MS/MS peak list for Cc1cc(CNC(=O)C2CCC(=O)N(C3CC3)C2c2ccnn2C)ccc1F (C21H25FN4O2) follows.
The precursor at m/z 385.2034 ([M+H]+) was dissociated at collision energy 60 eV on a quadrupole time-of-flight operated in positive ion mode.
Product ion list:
77.039 8 C6H5+
83.061 24 C4H7N2+
94.065 4 C6H8N+
95.061 4 C5H7N2+
96.081 12 C6H10N+
103.054 9 C8H7+
110.097 5 C7H12N+
121.076 9 C7H9N2+
123.061 100 C8H8F+
135.092 5 C8H11N2+
147.056 9 C8H7N2O+
